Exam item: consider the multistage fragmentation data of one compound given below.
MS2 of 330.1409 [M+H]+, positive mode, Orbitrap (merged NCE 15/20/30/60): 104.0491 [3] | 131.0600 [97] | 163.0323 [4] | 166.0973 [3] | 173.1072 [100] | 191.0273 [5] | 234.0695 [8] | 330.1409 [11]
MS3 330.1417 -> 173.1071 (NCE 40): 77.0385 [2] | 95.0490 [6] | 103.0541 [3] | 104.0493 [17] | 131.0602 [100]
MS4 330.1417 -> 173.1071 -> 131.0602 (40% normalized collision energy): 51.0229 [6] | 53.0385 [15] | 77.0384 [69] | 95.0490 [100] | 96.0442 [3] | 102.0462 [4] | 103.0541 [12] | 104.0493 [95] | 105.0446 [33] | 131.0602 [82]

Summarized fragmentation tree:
C18H18F2N3O+ -(C7H5F2NO)-> C11H13N2+ -(C3H6)-> C8H7N2+
{"formula": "C18H17F2N3O", "name": "3,4-DIFLUORO-N-{[1-(PROPAN-2-YL)-1H-INDAZOL-3-YL]METHYL}BENZAMIDE", "smiles": "CC(C)n1nc(CNC(=O)c2ccc(F)c(F)c2)c2ccccc21"}
